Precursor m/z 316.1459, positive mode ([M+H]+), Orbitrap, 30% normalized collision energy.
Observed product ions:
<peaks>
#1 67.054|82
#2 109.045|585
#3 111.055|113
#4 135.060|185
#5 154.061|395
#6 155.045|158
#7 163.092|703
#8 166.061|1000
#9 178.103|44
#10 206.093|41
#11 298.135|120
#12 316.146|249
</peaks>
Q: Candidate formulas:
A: C17H18FN3O2 (+1.0 ppm), C9H25N5O3S2 (-4.0 ppm), C15H23FNO3P (-4.2 ppm); 18 CHNOPSFCl formulas within 5 ppm
Q: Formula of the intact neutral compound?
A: C17H18FN3O2
Q: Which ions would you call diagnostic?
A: 109.045 = fluorobenzyl
Q: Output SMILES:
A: COc1nccc(C(=O)N2CCCC2Cc2cccc(F)c2)n1
